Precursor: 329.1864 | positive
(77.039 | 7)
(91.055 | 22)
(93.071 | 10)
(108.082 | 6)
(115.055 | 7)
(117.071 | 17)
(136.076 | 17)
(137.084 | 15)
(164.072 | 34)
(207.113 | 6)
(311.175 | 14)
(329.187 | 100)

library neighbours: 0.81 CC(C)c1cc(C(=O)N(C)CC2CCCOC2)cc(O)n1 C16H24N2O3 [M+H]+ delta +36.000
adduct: [M+H]+
candidate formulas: C19H24N2O3 (+1.3 ppm), C14H24F4N2O2 (+5.3 ppm), C17H21FN6 (-6.2 ppm), C17H23F3N2O (+8.8 ppm); 37 CHNOPSFCl formulas within 10 ppm
formula: C19H24N2O3
fragments: 164.072 C9H10NO2+; 137.084 C8H11NO+; 136.076 C8H10NO+; 117.071 C9H9+; 91.055 C7H7+
diagnostic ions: 91.055 = benzyl/tropylium; 77.039 = phenyl
smiles: c1(C(=O)N(C)CC(O)Cc2ccccc2)cc(O)nc(C(C)C)c1
instrument: Bruker timsTOF Pro 2
collision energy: stepped 20/40/60 eV
ccs: 177.9
